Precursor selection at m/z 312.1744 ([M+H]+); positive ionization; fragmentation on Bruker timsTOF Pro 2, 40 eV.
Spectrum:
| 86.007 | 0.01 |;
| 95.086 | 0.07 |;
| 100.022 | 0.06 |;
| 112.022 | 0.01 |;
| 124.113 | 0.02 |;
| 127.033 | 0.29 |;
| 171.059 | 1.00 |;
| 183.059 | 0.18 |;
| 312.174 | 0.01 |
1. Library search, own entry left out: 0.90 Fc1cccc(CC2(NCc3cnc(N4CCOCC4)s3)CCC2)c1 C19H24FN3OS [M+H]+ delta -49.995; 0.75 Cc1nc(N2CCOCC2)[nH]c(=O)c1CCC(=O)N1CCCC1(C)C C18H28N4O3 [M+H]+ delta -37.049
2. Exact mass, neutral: 311.1667
3. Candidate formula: C15H25N3O2S
4. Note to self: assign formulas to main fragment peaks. 183.059 C8H11N2OS+; 171.059 C7H11N2OS+; 127.033 C5H7N2S+; 100.022 C4H6NS+; 95.086 C7H11+
5. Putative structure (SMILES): OC1(CNCc2cnc(N3CCOCC3)s2)CCCCC1
